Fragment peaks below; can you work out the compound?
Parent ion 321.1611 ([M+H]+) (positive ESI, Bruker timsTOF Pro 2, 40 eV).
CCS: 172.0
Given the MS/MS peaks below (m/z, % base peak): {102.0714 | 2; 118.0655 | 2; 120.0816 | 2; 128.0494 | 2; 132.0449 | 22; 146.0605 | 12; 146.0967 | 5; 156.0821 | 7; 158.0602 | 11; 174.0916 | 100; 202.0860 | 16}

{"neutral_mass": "320.1536", "precursor_ion": "C17H22FN2O3+", "formula": "C17H21FN2O3", "rdbe": "8", "groups": "amide, lactam, alcohol, benzene ring, pyrrolidine", "smiles": "C1(=O)Nc2ccccc2CC1CCC(=O)N1CC(F)CC1CO"}
